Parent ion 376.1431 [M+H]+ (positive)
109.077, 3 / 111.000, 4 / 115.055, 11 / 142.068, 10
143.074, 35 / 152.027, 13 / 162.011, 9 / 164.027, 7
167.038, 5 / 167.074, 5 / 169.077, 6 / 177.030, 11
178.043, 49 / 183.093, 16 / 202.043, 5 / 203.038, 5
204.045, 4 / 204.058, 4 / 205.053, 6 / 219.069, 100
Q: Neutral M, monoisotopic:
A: 375.1350
Q: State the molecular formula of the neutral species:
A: C19H22ClN3O3
Q: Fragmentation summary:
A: 219.069 C12H12ClN2+, 205.053 C11H10ClN2+, 204.058 C12H11ClN+, 203.038 C11H8ClN2+, 202.043 C12H9ClN+, 169.077 C11H9N2+, 167.074 C12H9N+, 111.000 C6H4Cl+
Q: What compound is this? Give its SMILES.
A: Cc1nn(-c2ccc(Cl)cc2)c(C)c1CC(=O)N1CCC(C(=O)O)CC1
Q: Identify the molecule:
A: 1-{2-[1-(4-chlorophenyl)-3,5-dimethyl-1H-pyrazol-4-yl]acetyl}piperidine-4-carboxylic acid
Q: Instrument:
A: Bruker timsTOF Pro 2
Q: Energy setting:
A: 60 eV
Q: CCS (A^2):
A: 197.6
